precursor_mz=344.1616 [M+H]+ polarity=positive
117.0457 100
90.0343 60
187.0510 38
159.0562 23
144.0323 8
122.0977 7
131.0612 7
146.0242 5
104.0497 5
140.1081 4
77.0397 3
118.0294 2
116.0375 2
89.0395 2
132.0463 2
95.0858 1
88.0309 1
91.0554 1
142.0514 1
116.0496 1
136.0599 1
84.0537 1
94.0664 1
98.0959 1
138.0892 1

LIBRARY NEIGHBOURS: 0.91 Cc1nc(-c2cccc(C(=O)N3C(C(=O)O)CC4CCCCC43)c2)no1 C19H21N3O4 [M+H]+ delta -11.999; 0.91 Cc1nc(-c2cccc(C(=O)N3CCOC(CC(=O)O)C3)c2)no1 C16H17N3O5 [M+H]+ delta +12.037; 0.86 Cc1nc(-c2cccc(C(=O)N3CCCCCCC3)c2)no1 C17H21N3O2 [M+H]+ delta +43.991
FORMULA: C18H21N3O4
FRAGMENTS: 187.0510 C10H7N2O2+, 117.0457 C7H5N2+, 90.0343 C6H4N+
DIAGNOSTIC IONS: 77.0397 = phenyl
SMILES: OC(=O)CCC1CCCCN1C(=O)c1cccc(-c2noc(C)n2)c1
INSTRUMENT: Bruker timsTOF Pro 2
COLLISION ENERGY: 60 eV
CCS: 182.8
